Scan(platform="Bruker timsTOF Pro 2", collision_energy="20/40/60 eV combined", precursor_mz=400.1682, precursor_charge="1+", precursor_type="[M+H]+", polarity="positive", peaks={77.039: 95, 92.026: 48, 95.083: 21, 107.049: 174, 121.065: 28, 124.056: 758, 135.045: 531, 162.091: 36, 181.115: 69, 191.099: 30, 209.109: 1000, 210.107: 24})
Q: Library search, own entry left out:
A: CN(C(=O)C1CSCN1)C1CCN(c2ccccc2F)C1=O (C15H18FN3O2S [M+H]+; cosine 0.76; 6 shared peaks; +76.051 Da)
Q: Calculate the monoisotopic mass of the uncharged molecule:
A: 399.1594
Q: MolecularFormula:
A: C21H22FN3O4
Q: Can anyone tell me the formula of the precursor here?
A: C21H23FN3O4+
Q: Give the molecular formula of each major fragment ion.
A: 209.109 C11H14FN2O+, 191.099 C11H12FN2+, 181.115 C10H14FN2+, 162.091 C10H12NO+, 124.056 C7H7FN+, 107.049 C7H7O+
Q: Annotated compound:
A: N-[1-(2-fluorophenyl)-2-oxopyrrolidin-3-yl]-2-[(3-methoxyphenyl)formamido]-N-methylacetamide
Q: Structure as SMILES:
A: COc1cccc(C(=O)NCC(=O)N(C)C2CCN(c3ccccc3F)C2=O)c1
